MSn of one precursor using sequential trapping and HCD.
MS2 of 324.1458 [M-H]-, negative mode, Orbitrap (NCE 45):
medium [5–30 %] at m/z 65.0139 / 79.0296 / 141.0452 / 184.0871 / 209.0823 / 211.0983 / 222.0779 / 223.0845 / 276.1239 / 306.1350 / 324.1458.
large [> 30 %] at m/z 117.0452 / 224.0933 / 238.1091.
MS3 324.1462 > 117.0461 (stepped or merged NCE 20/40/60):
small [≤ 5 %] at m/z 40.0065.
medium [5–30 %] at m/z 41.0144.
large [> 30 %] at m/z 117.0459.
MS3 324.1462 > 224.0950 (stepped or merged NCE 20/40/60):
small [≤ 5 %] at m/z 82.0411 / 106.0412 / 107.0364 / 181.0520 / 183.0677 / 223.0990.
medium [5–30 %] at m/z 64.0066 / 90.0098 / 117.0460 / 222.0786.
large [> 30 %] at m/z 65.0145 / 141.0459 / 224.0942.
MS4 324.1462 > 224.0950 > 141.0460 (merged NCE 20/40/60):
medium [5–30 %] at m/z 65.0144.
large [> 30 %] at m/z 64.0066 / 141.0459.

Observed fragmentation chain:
C17H18N5O2- -(C5H8O2)-> C12H10N5-
Question: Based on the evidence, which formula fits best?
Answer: C17H19N5O2
Question: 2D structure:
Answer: Cc1nc(NCC2(O)CCOC2)c2cnn(-c3ccccc3)c2n1
